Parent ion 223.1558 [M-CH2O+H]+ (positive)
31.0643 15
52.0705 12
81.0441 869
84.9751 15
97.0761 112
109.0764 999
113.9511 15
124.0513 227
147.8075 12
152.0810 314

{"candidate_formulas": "C12H20N4O2 (+1.8 ppm), C7H21ClN8 (+5.2 ppm), C11H24O6 (+7.1 ppm); 6 CHNOPSFCl formulas within 10 ppm", "formula": "C12H20N4O2", "precursor_ion": "C11H19N4O+", "neutral_losses": "C4H9N (pyrrolidine) to 152.0810", "rdbe": "5", "smiles": "COCCn1cc(CNC(=O)N2CCCC2)cn1", "instrument": "Bruker timsTOF Pro 2", "collision_energy": "40 eV", "ccs": "155.7"}
